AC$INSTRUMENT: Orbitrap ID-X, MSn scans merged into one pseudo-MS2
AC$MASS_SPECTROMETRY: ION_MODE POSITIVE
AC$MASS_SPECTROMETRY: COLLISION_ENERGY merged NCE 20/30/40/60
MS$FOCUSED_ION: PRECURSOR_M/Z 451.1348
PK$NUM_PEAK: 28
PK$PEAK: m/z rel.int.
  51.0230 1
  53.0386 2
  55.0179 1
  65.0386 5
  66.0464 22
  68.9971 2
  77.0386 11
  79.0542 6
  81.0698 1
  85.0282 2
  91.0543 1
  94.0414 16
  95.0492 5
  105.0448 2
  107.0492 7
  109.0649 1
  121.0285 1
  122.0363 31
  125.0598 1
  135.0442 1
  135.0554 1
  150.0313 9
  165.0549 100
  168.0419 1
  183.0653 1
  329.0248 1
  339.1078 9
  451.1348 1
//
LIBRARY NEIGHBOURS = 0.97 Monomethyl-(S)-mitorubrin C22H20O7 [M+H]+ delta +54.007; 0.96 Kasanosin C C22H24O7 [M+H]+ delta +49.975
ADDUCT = [M+H]+
FORMULA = C20H22N2O10
FRAGMENTS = 339.1078 C16H19O8+, 165.0549 C9H9O3+, 122.0363 C7H6O2+, 94.0414 C6H6O+, 77.0386 C6H5+
NP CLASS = Carbohydrates / Nucleosides
SMILES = COc1cc(O)cc(C)c1C(=O)OC1C(CO)OC(n2ccc(=O)[nH]c2=O)C1OC(C)=O
NAME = kipukasin B
REPORTED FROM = Aspergillus versicolor
